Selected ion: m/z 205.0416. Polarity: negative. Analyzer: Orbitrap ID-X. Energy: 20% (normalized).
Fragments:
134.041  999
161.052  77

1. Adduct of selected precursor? [M-H]-
2. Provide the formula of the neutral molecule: C10H7FN2O2
3. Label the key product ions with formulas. 161.052 C9H6FN2-
4. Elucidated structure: O=C(O)c1cc(F)ccc1-n1cccn1
5. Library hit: 5-FLUORO-2-(1H-PYRAZOL-1-YL)BENZOIC ACID
